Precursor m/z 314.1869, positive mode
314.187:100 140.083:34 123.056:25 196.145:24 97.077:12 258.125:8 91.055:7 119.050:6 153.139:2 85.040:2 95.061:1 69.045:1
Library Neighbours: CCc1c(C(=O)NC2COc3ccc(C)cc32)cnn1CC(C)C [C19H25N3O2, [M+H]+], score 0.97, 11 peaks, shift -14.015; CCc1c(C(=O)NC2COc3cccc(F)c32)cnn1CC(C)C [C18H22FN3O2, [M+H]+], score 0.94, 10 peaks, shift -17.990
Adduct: [M+H]+
Neutral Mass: 313.1790
Formula: C18H23N3O2
Fragments: 258.125 C14H16N3O2+; 196.145 C10H18N3O+; 140.083 C6H10N3O+; 123.056 C6H7N2O+; 97.077 C5H9N2+
Diagnostic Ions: 91.055 = benzyl/tropylium
Smiles: CCc1c(C(=O)NC2COc3ccccc32)cnn1CC(C)C
Instrument: Bruker timsTOF Pro 2
Collision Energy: 20/40/60 eV combined
Ccs: 183.9
